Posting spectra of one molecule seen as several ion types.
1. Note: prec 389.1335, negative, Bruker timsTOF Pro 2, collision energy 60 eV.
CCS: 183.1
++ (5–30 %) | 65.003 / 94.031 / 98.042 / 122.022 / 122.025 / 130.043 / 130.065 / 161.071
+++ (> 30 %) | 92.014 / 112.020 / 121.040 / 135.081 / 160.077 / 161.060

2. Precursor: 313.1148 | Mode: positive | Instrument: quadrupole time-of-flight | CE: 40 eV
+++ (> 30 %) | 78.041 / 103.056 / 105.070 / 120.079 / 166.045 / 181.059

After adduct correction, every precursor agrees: 344.1353 from 389.1335 as [M+HCOO]-, 344.1337 from 313.1148 as [M+H-CH3OH]+.
1. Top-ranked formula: C16H19F3N2O3
2. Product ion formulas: from the [M+HCOO]- precursor, 161.060 C10H9O2-, 160.077 C10H10NO-, 121.040 C6H5N2O-, 112.020 C5H3FNO-, 92.014 C5H2NO-
3. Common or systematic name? (3S,4S)-1-{2-[3-(methoxymethyl)phenyl]acetyl}-4-(trifluoromethyl)pyrrolidine-3-carboxamide
4. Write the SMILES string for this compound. COCc1cccc(CC(=O)N2CC(C(N)=O)C(C(F)(F)F)C2)c1
